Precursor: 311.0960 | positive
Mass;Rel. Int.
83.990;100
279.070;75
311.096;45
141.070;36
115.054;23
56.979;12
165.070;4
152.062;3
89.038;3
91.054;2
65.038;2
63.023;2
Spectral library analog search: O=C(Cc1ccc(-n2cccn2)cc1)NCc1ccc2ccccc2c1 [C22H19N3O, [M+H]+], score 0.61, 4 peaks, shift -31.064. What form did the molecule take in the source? [M+H]+. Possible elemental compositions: C16H14N4OS (-0.4 ppm), C16H20ClO2P (-0.7 ppm), C18H15ClN2O (+4.6 ppm), C14H21Cl2FO2 (-5.0 ppm); 30 CHNOPSFCl formulas within 5 ppm. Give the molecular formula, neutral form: C16H14N4OS. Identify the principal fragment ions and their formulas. 279.070 C15H11N4S+, 141.070 C11H9+. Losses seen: CH4O (methanol) to 279.070. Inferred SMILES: COCc1nnc2sc(Cc3cccc4ccccc34)nn12. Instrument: Orbitrap ID-X, MSn scans merged into one pseudo-MS2. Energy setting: stepped or merged NCE 20/30/40/60.
